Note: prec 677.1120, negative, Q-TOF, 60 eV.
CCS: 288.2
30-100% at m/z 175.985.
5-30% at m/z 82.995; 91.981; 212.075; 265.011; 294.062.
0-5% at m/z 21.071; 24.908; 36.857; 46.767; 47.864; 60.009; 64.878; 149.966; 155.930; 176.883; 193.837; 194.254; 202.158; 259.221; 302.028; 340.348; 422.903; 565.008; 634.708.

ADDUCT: [2M-H]-
NEUTRAL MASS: 339.0599
PRECURSOR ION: C30H33N2O8S4-
FRAGMENTS: 175.985 C5H6NO2S2-, 91.981 CH2NO2S-, 82.995 C4H3S-
FORMULA: C15H17NO4S2
RDBE: 8
GROUPS: carboxylic acid; sulfonamide; benzene ring; thiophene
SMILES: N(C)(C(C)c1ccccc1C)S(=O)(=O)c1csc(C(=O)O)c1
